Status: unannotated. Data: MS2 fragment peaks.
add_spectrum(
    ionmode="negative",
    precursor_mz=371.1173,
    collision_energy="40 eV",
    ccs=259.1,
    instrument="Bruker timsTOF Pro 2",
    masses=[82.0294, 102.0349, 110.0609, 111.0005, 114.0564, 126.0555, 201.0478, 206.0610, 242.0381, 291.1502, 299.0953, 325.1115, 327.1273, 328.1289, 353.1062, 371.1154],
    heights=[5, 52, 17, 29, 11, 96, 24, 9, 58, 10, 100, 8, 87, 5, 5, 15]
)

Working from [M-H]-: M = 371.1173 + 1.0073 = 372.1246 Da.
Taking C20H21ClN2O3 from the 113 candidates at 10 ppm (+1.4 ppm error, RDBE 11).
Fragments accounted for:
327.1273 C19H20ClN2O-, loss of carbon dioxide (CO2)
299.0953 C17H16ClN2O-, loss of C3H4O2
242.0381 C14H9ClNO-, loss of C6H11NO2
201.0478 C13H10Cl-, loss of C7H10N2O3
126.0555 C6H8NO2-, loss of C14H12ClNO
114.0564 C5H8NO2-, loss of C15H12ClNO
111.0005 C6H4Cl-, loss of C14H16N2O3
110.0609 C6H8NO-, loss of C14H12ClNO2
102.0349 C7H4N-, loss of C13H16ClNO3
Explained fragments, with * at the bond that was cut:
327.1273 *C1CCCN1CC(=O)NC(c1ccccc1)c1cccc(Cl)c1
299.0953 *CCN(*)CC(=O)NC(c1ccccc1)c1cccc(Cl)c1
242.0381 *C(=O)NC(c1ccccc1)c1cccc(Cl)c1
201.0478 *C(c1ccccc1)c1cccc(Cl)c1
The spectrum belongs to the C20H21ClN2O3 compound O=C(CN1CCCC1C(=O)O)NC(c1ccccc1)c1cccc(Cl)c1.
